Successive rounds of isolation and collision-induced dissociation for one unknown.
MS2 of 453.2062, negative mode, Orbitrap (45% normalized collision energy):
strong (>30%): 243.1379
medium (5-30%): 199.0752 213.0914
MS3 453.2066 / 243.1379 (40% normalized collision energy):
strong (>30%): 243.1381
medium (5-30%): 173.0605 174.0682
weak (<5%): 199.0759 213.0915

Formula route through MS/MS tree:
C30H29O4-, minus C14H10O2 gives C16H19O2-
Q: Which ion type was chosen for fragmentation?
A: [M-H]-
Q: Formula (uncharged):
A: C30H30O4
Q: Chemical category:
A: Biphenyls and derivatives
Q: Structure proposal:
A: Cc1c(OCc2cccc(-c3ccc(C(=O)O)cc3)c2)cc2c(c1C)C(=O)C(C1CCCC1)C2
Q: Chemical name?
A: Biphenylindanone A
